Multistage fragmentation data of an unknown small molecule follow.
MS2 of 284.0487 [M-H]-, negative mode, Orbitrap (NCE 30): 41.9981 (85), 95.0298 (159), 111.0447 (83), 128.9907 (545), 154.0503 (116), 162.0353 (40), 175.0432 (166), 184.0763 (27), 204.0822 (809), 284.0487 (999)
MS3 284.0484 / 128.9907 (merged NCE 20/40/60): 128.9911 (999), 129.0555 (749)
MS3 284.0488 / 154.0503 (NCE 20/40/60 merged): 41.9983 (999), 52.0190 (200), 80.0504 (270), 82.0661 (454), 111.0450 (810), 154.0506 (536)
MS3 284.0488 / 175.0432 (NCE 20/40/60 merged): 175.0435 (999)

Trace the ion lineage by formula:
C13H12ClFNO3-, minus C7H9NO3 gives C6H3ClF-
C13H12ClFNO3-, minus C6H4ClF gives C7H8NO3-
Formula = C13H13ClFNO3
Smiles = O=C(NC1(C(=O)O)CCCC1)c1cccc(F)c1Cl
